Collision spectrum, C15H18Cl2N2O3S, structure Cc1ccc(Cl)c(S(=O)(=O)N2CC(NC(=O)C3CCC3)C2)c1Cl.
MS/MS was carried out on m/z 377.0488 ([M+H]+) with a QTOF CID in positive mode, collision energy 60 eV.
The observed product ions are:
S, above 30% of base peak: 123.000	158.977
M, 5-30%: 89.040	111.000	132.961	146.977	174.972	222.939
W, below 5%: 82.066	96.082	99.001
